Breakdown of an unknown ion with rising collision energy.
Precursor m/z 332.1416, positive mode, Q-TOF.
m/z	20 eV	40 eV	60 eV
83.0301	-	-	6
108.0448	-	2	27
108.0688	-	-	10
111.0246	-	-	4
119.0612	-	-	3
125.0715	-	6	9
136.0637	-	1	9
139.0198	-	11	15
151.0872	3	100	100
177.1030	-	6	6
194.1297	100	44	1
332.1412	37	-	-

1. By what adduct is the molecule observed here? [M+H]+
2. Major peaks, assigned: 139.0198 C7H4FO2+; 108.0448 C6H6NO+
3. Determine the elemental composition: C17H18FN3O3
4. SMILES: COc1ccnc(N2CCN(C(=O)c3ccc(F)cc3O)CC2)c1
